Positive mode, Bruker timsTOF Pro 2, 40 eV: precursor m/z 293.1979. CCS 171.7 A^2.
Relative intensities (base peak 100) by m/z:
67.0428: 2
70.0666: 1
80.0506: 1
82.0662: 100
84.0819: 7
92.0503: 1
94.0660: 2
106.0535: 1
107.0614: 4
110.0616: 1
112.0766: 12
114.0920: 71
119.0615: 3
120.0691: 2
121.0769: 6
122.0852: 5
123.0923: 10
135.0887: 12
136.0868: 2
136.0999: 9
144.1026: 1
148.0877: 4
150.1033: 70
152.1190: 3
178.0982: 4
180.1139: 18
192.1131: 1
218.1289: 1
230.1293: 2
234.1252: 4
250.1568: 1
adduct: [M+H]+
formula: C15H24N4O2
groups: amide; methoxy; tertiary amine; aniline nitrogen; pyridine; pyrrolidine
name: (2S,4S)-N-{[2-(dimethylamino)pyridin-4-yl]methyl}-4-methoxy-1-methylpyrrolidine-2-carboxamide
smiles: COC1CC(C(=O)NCc2ccnc(N(C)C)c2)N(C)C1
